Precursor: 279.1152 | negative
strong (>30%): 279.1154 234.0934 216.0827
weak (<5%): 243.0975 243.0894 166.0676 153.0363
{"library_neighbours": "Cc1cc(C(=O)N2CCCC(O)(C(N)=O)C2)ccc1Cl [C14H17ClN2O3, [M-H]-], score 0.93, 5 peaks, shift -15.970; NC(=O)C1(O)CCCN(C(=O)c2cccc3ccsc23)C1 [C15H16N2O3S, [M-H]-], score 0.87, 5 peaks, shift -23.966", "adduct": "[M-H]-", "candidate_formulas": "C14H17FN2O3 (+0.6 ppm), C7H17FN8OS (-1.9 ppm), C10H16N8S (+2.2 ppm), C17H16N2O2 (+4.6 ppm), C14H17F5 (-9.2 ppm); 25 CHNOPSFCl formulas within 10 ppm", "formula": "C14H17FN2O3", "fragments": "234.0934 C13H13FNO2-, 216.0827 C13H11FNO-, 166.0676 C9H9FNO-", "smiles": "Cc1cc(F)cc(C(=O)N2CCCC(O)(C(N)=O)C2)c1", "name": "1-(3-fluoro-5-methylbenzoyl)-3-hydroxypiperidine-3-carboxamide", "instrument": "Bruker timsTOF Pro 2", "collision_energy": "20 eV", "ccs": "163.5"}
